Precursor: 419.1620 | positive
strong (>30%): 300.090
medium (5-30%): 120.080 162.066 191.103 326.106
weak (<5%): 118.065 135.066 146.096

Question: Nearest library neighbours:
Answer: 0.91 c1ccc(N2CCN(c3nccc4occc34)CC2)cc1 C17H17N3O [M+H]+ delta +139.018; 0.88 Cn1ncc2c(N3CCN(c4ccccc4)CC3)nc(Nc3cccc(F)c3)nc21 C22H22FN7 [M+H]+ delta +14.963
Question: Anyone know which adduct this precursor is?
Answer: [M+H]+
Question: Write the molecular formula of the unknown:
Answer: C24H23ClN4O
Question: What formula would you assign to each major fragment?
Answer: 326.106 C18H17ClN3O+; 300.090 C16H15ClN3O+; 162.066 C8H8N3O+
Question: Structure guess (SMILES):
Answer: O=C1CC(c2cccc(Cl)c2)Cc2nc(N3CCN(c4ccccc4)CC3)ncc21
Question: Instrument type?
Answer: Orbitrap ID-X
Question: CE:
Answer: 45% (normalized)
